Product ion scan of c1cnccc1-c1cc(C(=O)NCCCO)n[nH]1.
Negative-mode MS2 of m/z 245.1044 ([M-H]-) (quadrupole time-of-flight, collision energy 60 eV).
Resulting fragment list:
144.057 99 C8H6N3-
117.047 9
116.051 100
114.035 7
65.013 66 C3HN2-
Collision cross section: 158.5
